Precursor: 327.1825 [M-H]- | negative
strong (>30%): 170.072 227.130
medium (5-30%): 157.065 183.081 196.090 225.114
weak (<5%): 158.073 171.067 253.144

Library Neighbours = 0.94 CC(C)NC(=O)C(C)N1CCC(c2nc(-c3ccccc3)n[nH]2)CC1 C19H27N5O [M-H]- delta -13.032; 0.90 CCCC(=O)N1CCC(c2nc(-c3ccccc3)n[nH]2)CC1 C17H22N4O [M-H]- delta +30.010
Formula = C18H24N4O2
Fragments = 253.144 C15H17N4-, 227.130 C13H15N4-, 225.114 C13H13N4-, 196.090 C12H10N3-, 170.072 C10H8N3-
Rdbe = 9
Smiles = O=C(O)CCCCN1CCC(c2nc(-c3ccccc3)n[nH]2)CC1
Instrument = Bruker timsTOF Pro 2
Collision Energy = 60 eV
Ccs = 194.6
